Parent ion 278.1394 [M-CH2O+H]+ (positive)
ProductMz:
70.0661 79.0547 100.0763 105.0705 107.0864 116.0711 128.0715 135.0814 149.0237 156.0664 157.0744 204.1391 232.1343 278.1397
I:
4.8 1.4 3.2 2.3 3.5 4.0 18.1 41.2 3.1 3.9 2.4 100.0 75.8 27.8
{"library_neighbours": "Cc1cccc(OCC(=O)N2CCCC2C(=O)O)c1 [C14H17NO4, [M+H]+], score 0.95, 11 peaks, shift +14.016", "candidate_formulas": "C16H21NO5 (+2.3 ppm), C11H22ClF4N3 (-3.7 ppm), C17H22FNOS (+6.8 ppm), C13H25NO5S (-8.6 ppm); 23 CHNOPSFCl formulas within 10 ppm", "formula": "C16H21NO5", "smiles": "COc1cc(C(=O)NC(CC(=O)O)C2CC2)cc(OC)c1C", "instrument": "Bruker timsTOF Pro 2", "collision_energy": "20 eV", "ccs": "168.1"}
